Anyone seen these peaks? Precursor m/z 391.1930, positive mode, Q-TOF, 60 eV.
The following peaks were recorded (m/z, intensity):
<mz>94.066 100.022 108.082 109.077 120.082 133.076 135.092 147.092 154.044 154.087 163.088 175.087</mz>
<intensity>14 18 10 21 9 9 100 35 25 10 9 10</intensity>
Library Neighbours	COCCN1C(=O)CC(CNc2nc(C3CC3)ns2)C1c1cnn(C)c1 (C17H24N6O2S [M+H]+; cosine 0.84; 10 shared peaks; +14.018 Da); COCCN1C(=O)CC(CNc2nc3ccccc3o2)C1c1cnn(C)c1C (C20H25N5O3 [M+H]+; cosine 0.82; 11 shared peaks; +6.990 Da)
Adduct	[M+H]+
Neutral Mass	390.1838
Formula	C18H26N6O2S
Fragments	154.044 C6H8N3S+, 147.092 C9H11N2+, 135.092 C8H11N2+, 109.077 C6H9N2+, 94.066 C6H8N+
Rdbe	9
Groups	lactam, methoxy, pyrazole
Smiles	COCCN1C(=O)CC(CNc2nc(C3CC3)ns2)C1c1cnn(C)c1C
